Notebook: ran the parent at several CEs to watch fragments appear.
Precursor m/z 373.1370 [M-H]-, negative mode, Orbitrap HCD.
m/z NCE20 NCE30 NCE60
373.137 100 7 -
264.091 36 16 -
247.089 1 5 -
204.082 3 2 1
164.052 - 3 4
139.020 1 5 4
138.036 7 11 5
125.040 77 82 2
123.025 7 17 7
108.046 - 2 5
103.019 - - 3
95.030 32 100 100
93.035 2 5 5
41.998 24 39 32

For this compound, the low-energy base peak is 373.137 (C20H19F2N2O3-) and the high-energy base peak is 95.030 (C6H4F-).
{"fragments": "264.091 C13H13FN2O3-; 138.036 C7H5FNO-; 125.040 C7H6FO-; 123.025 C7H4FO-; 95.030 C6H4F-; 41.998 CNO-", "formula": "C20H20F2N2O3", "smiles": "O=C(NOCc1ccc(F)cc1)C1CCCN(C(=O)c2ccc(F)cc2)C1"}
